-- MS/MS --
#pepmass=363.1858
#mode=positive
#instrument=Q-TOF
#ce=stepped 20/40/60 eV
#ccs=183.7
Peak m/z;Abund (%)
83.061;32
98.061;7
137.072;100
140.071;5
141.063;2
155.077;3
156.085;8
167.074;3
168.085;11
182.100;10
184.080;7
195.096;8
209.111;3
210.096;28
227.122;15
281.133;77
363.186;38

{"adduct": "[M+H]+", "neutral_mass": "362.1776", "precursor_ion": "C18H27N4O2S+", "fragments": "281.133 C14H21N2O2S+, 227.122 C11H19N2OS+, 210.096 C11H16NOS+, 137.072 C7H9N2O+, 83.061 C4H7N2+", "formula": "C18H26N4O2S", "rdbe": "8", "groups": "amide; morpholine; pyrazole; thiazole", "smiles": "Cc1cnn(CCC(=O)N2CCOC(c3nc(C(C)(C)C)cs3)C2)c1"}
